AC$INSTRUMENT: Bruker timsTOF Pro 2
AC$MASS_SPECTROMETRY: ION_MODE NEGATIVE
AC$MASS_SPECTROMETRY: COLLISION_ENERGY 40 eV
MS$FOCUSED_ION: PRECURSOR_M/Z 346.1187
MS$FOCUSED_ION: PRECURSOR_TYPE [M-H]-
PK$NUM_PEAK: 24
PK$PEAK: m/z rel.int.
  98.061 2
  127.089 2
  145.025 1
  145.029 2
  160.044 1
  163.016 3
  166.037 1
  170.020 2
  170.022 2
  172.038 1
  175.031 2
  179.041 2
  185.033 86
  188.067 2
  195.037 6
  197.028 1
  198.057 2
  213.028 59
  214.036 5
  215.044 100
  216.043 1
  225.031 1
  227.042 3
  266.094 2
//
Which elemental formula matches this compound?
C15H17F4N3O2
Predicted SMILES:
NC(=O)C1CCCN(C(=O)CNc2cc(C(F)(F)F)ccc2F)C1
